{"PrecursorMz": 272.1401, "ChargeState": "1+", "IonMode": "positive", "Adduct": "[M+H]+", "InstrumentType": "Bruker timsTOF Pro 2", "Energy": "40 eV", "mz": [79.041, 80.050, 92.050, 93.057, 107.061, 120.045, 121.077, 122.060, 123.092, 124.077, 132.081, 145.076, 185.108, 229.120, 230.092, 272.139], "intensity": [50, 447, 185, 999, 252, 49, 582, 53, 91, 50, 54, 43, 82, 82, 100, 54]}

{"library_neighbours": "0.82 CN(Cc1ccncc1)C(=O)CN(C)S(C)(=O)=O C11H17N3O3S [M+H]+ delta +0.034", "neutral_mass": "271.1321", "formula": "C15H17N3O2", "smiles": "CN(Cc1ccncc1)C(=O)c1onc2c1CCCC2", "name": "N-methyl-N-[(pyridin-4-yl)methyl]-4,5,6,7-tetrahydro-2,1-benzoxazole-3-carboxamide"}
